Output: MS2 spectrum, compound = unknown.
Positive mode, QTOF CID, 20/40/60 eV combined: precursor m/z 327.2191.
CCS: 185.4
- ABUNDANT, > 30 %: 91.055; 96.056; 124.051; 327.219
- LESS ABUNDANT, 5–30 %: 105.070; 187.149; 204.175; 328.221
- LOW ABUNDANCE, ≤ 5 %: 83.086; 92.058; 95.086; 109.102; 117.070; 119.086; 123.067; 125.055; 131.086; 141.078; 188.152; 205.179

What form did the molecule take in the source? [M+H]+. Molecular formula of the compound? C19H26N4O. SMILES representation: O=C(CCc1nnc[nH]1)NCC1(c2ccccc2)CCCCCC1. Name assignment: N-[(1-phenylcycloheptyl)methyl]-3-(4H-1,2,4-triazol-3-yl)propanamide.
